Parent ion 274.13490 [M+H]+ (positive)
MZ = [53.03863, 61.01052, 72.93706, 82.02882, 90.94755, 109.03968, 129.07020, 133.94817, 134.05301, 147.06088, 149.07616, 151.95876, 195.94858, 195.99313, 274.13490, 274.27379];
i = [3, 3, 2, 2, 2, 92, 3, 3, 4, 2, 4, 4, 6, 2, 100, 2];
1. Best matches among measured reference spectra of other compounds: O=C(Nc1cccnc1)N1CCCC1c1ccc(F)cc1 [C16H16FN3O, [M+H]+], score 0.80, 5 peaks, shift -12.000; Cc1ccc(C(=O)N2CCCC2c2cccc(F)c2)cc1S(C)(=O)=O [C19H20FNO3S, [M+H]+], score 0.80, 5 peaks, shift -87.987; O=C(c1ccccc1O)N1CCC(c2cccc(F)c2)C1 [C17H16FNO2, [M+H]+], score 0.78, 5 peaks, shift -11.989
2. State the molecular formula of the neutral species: C15H16FN3O
3. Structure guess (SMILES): Cn1cc(C(=O)N2CCCC2c2cccc(F)c2)cn1
4. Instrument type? Orbitrap ID-X
5. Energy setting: stepped or merged NCE 15/20/30/60
